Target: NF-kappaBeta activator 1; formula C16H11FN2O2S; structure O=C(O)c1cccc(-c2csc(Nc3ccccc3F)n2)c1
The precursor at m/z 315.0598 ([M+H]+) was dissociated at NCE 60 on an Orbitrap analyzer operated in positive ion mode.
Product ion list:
91.0541	100
106.0650	15
111.0478	7
117.0572	14
121.0106	7
122.0400	7
123.0262	19
132.0444	7
134.0185	53
135.0263	32
135.0446	7
137.0510	13
148.0216	42
149.0295	15
150.0373	15
151.0212	7
161.0056	14
176.0167	9
178.0087	8
269.0554	8
